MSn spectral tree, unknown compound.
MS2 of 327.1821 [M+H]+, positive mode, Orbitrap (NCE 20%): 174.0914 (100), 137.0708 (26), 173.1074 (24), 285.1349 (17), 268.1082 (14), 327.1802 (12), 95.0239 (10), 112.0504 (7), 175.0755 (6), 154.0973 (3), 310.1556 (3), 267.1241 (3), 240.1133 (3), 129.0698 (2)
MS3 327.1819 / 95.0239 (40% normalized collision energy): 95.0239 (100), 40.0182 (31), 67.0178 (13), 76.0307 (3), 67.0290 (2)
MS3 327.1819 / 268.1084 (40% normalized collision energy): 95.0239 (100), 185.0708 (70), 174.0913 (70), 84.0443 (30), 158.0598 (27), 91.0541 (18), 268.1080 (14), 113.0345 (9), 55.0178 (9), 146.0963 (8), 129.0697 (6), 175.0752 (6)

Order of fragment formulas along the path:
C18H23N4O2+, minus C14H20N2O gives C4H3N2O+
C18H23N4O2+, minus C3H9N gives C15H14N3O2+
formula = C18H22N4O2
smiles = CC(C)n1nccc1C(=O)NC1CCC(=O)NC1c1ccccc1
